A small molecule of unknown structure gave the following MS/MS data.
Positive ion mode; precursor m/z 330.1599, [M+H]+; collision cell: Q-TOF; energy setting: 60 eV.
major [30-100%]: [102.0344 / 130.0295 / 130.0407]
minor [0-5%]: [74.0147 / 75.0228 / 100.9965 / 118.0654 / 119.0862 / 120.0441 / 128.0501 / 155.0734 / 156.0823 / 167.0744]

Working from [M+H]+: M = 330.1599 - 1.0073 = 329.1526 Da.
Tolerance 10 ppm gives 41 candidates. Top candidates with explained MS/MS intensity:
C21H19N3O -0.6 ppm, 99%
C11H17F2N9O +0.6 ppm, 99%
C18H20FN3O2 -4.0 ppm, 99%
C14H16FN9 +4.1 ppm, 99%
C19H24NO2P -5.6 ppm, 99%
While C21H19N3O and C14H16FN9 explain an equal share of the peaks, the assignment goes to C21H19N3O (-0.6 ppm, RDBE 14).
Annotated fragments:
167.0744 C12H9N+, loss of C9H11N2O
130.0295 C8H4NO+, loss of C13H16N2
118.0654 C8H8N+, loss of C13H12N2O
102.0344 C7H4N+, loss of C14H16N2O
74.0147 C6H2+, loss of C15H18N3O
Each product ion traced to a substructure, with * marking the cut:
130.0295 *C(=O)c1ccc(C#N)cc1
118.0654 *c1cc2ccccc2[nH]1
102.0344 *c1ccc(C#N)cc1
74.0147 *c1ccc(*)cc1
We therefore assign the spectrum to c1cccc2[nH]c(C3CCN(C(=O)c4ccc(C#N)cc4)CC3)cc12, a compound of formula C21H19N3O.
